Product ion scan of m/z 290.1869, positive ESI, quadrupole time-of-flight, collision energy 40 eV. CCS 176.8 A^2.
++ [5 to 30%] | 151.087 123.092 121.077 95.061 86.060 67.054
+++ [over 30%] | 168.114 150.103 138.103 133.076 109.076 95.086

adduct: [M+H]+
formula: C16H23N3O2
groups: amide, pyrazole
smiles: Cn1cc(C2OCCC2NC(=O)CC2=CCCCC2)cn1
